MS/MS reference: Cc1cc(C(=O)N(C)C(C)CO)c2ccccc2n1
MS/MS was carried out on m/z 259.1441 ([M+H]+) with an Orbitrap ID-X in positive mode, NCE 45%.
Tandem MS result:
+++ >30% at m/z 201.1021 [C12H13N2O+],144.0806 [C10H10N+],143.0728 [C10H9N+].
++ 5-30% at m/z 259.1441 [C15H19N2O2+],173.1073 [C11H13N2+],172.0757 [C11H10NO+],160.0755,130.0650 [C9H8N+],56.0493 [C3H6N+].
+ <5% at m/z 188.0707,185.0707 [C11H9N2O+],158.0963,157.0885,156.0807,100.0754 [C5H10NO+],72.0806 [C4H10N+].
